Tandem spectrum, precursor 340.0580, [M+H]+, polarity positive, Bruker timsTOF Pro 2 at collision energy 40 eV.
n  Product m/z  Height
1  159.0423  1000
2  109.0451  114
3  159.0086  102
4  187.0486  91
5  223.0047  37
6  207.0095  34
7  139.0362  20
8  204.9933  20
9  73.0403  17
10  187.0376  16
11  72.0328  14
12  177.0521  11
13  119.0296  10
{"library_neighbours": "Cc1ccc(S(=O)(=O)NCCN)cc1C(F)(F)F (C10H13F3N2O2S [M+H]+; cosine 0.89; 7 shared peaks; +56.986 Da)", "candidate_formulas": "C11H12F3N3O4S (+2.0 ppm), C15H18NO2PS2 (-2.8 ppm), C9H11F6N3O2S (+9.2 ppm); 102 CHNOPSFCl formulas within 10 ppm", "formula": "C11H12F3N3O4S", "rdbe": "6", "smiles": "Cc1cc(C(F)(F)F)ccc1S(=O)(=O)NC(C(N)=O)C(N)=O"}
